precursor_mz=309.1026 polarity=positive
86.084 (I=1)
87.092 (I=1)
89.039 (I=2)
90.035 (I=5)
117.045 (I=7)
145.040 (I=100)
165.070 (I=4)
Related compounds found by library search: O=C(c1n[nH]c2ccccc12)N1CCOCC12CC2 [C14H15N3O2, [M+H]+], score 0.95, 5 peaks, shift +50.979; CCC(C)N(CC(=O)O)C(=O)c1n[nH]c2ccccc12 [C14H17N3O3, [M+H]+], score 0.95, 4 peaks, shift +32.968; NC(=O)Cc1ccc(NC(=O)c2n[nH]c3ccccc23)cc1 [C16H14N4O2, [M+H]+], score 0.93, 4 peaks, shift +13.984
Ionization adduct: [M+H]+
Formula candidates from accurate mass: C13H16N4O3S (+3.3 ppm), C10H15ClF2N6O (-3.5 ppm), C10H12N8O4 (-9.2 ppm); 56 CHNOPSFCl formulas within 10 ppm
Proposed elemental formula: C13H16N4O3S
Please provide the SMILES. CS(=O)(=O)N1CCN(C(=O)c2n[nH]c3ccccc23)CC1
Which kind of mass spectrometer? Bruker timsTOF Pro 2
Collision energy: 40 eV
Collision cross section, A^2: 166.2
